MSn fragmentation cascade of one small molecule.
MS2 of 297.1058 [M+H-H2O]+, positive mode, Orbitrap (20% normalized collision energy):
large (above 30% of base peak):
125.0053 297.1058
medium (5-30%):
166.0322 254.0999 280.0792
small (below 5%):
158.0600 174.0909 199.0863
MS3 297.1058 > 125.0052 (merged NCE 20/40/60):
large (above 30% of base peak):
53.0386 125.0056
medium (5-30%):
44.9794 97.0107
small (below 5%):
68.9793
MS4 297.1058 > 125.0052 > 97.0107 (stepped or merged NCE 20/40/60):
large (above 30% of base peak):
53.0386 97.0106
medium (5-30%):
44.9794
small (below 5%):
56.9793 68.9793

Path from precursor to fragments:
C17H17N2OS+ -(C11H12N2)-> C6H5OS+ -(CO)-> C5H5S+
Elemental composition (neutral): C17H18N2O2S. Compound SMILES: Cc1csc(C(=O)NCC(O)c2cn(C)c3ccccc23)c1.
